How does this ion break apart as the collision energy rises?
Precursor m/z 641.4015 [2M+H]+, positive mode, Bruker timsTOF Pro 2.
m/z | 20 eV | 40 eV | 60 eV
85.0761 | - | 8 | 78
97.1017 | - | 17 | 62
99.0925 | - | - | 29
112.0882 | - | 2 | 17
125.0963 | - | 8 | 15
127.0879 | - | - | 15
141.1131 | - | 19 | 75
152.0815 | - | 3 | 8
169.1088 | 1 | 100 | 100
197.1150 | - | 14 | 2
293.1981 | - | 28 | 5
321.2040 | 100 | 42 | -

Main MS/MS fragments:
321.2040 C15H25N6O2+; 197.1150 C7H13N6O+; 127.0879 C6H11N2O+; 99.0925 C5H11N2+; 97.1017 C7H13+; 85.0761 C4H9N2+
Formula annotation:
C15H24N6O2
Canonical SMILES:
O=C(CC1CCCCC1)N1CCN(C(=O)Cn2cnnn2)CC1
